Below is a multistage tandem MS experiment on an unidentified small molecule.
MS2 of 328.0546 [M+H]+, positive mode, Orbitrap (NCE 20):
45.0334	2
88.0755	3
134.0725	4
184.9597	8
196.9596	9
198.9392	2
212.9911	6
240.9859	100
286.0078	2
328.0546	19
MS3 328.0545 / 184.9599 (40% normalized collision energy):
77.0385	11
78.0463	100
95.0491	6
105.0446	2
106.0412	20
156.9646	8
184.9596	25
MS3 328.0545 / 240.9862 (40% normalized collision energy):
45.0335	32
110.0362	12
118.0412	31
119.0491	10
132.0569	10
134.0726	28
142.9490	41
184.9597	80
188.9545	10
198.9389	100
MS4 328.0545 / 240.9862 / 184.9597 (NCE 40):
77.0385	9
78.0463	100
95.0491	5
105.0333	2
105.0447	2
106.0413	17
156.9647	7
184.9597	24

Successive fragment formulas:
C14H19BrNO3+, minus C7H13NO2 gives C7H6BrO+
C14H19BrNO3+, minus C4H9NO gives C10H10BrO2+, minus C3H4O gives C7H6BrO+
MolecularFormula:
C14H18BrNO3
Tentative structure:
CCCOc1ccc(Br)cc1C(=O)N1CCOCC1
